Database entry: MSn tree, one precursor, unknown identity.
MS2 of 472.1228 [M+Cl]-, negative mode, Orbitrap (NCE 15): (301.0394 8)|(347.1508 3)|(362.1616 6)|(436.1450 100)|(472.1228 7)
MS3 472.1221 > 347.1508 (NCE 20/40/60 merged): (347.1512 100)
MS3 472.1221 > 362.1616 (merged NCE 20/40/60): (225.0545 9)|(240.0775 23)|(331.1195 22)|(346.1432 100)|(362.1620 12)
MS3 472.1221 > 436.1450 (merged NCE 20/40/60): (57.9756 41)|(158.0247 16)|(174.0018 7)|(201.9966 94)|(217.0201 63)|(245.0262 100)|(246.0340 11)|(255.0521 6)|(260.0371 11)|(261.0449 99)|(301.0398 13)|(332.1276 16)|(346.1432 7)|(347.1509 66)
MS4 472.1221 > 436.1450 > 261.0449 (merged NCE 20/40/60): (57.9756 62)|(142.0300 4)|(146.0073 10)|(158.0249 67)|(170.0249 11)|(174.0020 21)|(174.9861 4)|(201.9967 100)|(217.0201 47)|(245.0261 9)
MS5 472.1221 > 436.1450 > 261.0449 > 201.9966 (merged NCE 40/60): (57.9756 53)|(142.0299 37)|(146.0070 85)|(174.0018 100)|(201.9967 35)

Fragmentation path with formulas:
C22H23ClN5O3S- -(ClH)-> C22H22N5O3S- -(C11H13NO)-> C11H9N4O2S-
1. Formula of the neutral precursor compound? C22H23N5O3S
2. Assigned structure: n1nc(-c2cc3cccc(OC)c3o2)n(N)c1SCC(=O)Nc1ccccc1C(C)C
